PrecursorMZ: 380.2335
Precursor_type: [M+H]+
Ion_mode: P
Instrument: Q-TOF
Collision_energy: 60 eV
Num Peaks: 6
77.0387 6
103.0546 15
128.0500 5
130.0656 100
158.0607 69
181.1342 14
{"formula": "C23H29N3O2", "smiles": "Cn1ccc2ccc(C(=O)N3CCC(C4CCN(C(=O)C5CC5)CC4)C3)cc21"}
